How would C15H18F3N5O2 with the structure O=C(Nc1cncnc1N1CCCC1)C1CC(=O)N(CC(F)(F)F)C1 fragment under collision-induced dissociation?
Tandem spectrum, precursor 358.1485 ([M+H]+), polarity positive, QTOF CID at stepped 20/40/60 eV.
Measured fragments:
358.150 [1.000] C15H19F3N5O2+
259.120 [0.079] C13H15N4O2+
247.120 [0.147] C12H15N4O2+
219.125 [0.171]
191.094 [0.059]
165.114 [0.127]
148.052 [0.026]
123.067 [0.031]
